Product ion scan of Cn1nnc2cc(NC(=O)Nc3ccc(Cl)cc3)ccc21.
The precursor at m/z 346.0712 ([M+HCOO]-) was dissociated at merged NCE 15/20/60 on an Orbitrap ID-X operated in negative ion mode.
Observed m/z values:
119.0607 19 C7H7N2-
126.0109 87 C6H5ClN-
147.0671 14 C7H7N4-
300.0657 100 C14H11ClN5O-
